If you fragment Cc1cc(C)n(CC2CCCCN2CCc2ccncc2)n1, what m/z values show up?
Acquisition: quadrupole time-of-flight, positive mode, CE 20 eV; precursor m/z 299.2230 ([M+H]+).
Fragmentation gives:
106.065|0.05
110.097|0.02
111.102|0.05
194.166|0.06
206.164|1.00
207.158|0.05
CCS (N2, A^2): 170.4
